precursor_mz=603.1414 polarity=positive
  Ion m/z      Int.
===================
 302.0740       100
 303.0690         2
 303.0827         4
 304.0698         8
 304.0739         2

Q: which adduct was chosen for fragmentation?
[2M+H]+
Neutral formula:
C10H15N5O2S2
Assign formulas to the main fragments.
302.0740 C10H16N5O2S2+
Instrument:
Bruker timsTOF Pro 2
Collision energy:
20 eV
Collision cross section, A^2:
241.4
